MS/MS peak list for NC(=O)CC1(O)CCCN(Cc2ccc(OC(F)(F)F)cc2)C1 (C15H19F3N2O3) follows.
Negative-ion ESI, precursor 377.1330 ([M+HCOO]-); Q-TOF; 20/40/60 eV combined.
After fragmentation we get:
84.9899 37 CF3O-
112.0752 26 C6H10NO-
116.0501 31 C8H6N-
131.0591 49
175.0362 81
272.0887 433
329.1364 44
331.1270 999 C15H18F3N2O3-
332.1238 25
CCS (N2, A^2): 183.9
